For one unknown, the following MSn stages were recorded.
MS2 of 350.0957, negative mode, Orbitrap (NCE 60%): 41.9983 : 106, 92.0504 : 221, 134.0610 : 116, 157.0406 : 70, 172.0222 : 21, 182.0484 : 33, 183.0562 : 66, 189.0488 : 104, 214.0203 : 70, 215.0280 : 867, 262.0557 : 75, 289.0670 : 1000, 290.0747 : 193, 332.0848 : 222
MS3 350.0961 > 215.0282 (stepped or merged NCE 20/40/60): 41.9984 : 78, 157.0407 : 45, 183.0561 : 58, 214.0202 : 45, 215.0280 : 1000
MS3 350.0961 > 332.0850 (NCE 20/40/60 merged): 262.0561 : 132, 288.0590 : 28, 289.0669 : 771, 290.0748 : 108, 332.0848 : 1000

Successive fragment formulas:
C19H16N3O2S- -(C8H9NO)-> C11H7N2OS-
C19H16N3O2S- -(H2O)-> C19H14N3OS-
Determine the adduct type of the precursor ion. [M-H]-. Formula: C19H17N3O2S. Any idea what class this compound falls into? Benzene and substituted derivatives / Anilides. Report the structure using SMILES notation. CC(=O)Nc1ccc(C(=O)Nc2cc(-c3cccs3)ccc2N)cc1.
